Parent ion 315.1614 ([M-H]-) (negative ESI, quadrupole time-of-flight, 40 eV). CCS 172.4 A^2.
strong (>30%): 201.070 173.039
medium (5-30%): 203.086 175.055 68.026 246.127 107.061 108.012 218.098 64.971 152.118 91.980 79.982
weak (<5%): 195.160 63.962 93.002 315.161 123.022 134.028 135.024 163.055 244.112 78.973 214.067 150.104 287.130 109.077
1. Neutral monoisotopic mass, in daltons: 316.1681
2. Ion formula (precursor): C12H23N6O2S-
3. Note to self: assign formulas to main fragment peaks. 203.086 C8H15N2O2S-; 201.070 C8H13N2O2S-; 175.055 C6H11N2O2S-; 173.039 C6H9N2O2S-; 68.026 C2H2N3-
4. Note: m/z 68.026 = C2H2N3-
5. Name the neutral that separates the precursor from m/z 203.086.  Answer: C4H8N4
6. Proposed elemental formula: C12H24N6O2S
7. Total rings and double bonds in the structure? 4
8. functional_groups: tertiary amine; sulfonamide; pyrrolidine
9. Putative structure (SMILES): CCS(=O)(=O)NCCN1CC(N(C)C)C(n2ccnn2)C1
